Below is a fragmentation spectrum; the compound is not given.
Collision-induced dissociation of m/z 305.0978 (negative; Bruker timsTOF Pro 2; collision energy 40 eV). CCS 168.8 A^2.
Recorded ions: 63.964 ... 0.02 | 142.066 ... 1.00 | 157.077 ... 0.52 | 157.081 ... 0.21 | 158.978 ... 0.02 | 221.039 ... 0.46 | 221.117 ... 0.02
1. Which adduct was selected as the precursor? [M-H]-
2. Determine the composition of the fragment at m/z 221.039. C10H9N2O2S-
3. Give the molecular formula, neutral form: C15H18N2O3S
4. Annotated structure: Cc1ccc2ncccc2c1S(=O)(=O)NCC(O)C1CC1
